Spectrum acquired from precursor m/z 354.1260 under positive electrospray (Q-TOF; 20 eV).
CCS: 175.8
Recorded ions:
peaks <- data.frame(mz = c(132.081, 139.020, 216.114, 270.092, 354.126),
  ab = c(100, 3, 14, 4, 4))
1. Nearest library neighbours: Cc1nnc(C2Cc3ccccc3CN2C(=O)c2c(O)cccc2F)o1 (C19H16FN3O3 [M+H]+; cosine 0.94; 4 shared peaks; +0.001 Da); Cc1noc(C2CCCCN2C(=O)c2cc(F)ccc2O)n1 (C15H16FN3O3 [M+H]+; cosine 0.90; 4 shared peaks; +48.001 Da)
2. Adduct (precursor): [M+Na]+
3. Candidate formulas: C14H22FN3O3S (+0.6 ppm), C11H23F2N3O4S (-2.9 ppm), C12H21F4N3OS (+8.0 ppm); 52 CHNOPSFCl formulas within 10 ppm
4. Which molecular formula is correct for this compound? C14H22FN3O3S
5. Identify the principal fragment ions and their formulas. 132.081 C9H10N+
6. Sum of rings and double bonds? 5
7. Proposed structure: CN(C)C(CNS(=O)(=O)N1CCOCC1)c1cccc(F)c1
